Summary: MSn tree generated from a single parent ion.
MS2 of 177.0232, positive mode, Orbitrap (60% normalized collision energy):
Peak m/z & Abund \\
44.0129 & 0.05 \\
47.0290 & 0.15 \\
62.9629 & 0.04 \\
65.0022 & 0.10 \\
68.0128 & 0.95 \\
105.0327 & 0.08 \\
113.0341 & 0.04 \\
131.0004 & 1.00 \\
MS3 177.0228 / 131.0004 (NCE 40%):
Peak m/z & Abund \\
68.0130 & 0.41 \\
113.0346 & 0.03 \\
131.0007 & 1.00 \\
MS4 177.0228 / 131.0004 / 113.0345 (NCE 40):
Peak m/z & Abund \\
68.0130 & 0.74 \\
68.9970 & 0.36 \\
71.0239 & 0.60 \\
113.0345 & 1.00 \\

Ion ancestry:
C6H7ClFN2O+, minus C2H3F gives C4H4ClN2O+
adduct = [M+H]+
formula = C6H6ClFN2O
smiles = FCCOc1cnnc(Cl)c1
